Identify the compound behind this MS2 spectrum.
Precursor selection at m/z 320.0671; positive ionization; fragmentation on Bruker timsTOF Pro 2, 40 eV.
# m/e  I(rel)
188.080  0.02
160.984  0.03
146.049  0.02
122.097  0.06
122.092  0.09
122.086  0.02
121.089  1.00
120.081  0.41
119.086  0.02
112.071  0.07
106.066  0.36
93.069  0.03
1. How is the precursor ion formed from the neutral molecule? [M+H]+
2. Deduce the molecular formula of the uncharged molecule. C12H12F3N3O2S
3. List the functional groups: aniline nitrogen; sulfonamide; benzene ring; pyrazole; trifluoromethyl
4. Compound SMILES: Cc1ccc(C)c(NS(=O)(=O)c2c[nH]nc2C(F)(F)F)c1
5. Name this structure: N-(2,5-dimethylphenyl)-3-(trifluoromethyl)-1H-pyrazole-4-sulfonamide
